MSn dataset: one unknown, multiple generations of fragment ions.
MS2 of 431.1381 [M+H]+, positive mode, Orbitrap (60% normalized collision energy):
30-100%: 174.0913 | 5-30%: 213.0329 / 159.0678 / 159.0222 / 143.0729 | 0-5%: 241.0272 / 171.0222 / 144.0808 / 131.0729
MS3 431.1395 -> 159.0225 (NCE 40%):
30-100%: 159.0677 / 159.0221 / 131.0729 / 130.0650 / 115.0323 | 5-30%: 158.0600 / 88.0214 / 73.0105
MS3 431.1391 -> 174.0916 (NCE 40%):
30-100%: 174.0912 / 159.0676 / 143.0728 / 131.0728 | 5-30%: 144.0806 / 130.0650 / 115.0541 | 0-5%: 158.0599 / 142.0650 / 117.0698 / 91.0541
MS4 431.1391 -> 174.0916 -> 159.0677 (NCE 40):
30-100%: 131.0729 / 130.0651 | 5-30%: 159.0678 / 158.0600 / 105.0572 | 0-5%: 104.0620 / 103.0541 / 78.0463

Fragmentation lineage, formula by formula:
C20H23N4O5S+ -(C9H11N3O4S)-> C11H12NO+ -(CH3)-> C10H9NO+
Q: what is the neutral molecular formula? C20H22N4O5S
What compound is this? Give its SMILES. COc1ccc2[nH]cc(CCNC(=O)c3sc(NC(=O)CCC(=O)O)nc3C)c2c1
Compound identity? EiM08-26631
